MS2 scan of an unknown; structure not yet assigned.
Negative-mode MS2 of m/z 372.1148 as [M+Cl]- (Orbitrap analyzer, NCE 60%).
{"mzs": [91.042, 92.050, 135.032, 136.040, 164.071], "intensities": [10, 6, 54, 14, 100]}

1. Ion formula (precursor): C16H23ClN3O3S-
2. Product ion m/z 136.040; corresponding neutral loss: C9H17ClN2OS
3. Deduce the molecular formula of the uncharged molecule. C16H23N3O3S
4. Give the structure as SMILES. CCOC(=O)c1ccc(NC(=S)NCCN2CCOCC2)cc1
